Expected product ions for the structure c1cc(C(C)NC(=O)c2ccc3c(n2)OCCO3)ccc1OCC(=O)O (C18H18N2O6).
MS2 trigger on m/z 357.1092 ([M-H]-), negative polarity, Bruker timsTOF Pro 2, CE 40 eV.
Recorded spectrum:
above 30% of base peak: 119.0502
5-30%: 110.0248, 179.0458
below 5%: 136.0400
CCS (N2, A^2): 178.2
